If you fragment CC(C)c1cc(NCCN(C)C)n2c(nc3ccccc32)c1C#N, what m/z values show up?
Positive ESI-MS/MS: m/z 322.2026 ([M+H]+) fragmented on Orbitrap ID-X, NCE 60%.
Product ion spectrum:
42.0339:3[C2H4N+] 44.0495:6[C2H6N+] 70.0651:7[C4H8N+] 72.0807:100[C4H10N+] 209.0950:3 233.0827:3[C14H9N4+] 234.0907:3[C14H10N4+] 235.0994:2[C14H11N4+] 261.1138:22[C16H13N4+] 262.1216:13[C16H14N4+] 277.1454:14[C17H17N4+]
